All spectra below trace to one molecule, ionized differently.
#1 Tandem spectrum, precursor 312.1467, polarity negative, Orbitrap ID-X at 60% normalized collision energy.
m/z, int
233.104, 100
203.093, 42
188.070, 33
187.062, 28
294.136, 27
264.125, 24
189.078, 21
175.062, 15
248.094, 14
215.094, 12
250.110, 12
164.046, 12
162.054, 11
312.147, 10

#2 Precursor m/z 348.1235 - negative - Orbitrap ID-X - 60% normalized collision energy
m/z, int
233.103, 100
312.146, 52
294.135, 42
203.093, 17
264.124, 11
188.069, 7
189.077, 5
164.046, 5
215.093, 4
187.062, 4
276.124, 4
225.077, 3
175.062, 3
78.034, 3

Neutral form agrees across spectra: 313.1540 from 312.1467 as [M-H]-; 313.1541 from 348.1235 as [M+Cl]-.
{"formula": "C16H19N5O2", "fragments": "from the [M-H]- precursor, 294.136 C16H16N5O-; 233.104 C11H13N4O2-; 203.093 C10H11N4O-; 188.070 C9H8N4O-; 187.062 C9H7N4O-", "smiles": "Cc1nc(N2CCOCC2)nc(C)c1NC(=O)c1ccncc1"}
